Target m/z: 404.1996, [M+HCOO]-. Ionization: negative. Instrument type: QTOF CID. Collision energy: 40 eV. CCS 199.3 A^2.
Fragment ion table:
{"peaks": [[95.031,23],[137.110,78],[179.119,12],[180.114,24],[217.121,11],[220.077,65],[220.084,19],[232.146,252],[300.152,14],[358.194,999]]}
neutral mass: 359.2009
precursor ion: C21H27FN3O4-
fragments: 358.194 C20H25FN3O2-, 232.146 C13H18N3O-
formula: C20H26FN3O2
groups: amide; benzene ring; pyrazole; aryl fluoride
smiles: Cn1cc(C(=O)NC2(c3cccc(F)c3)CCOCC2)c(C(C)(C)C)n1
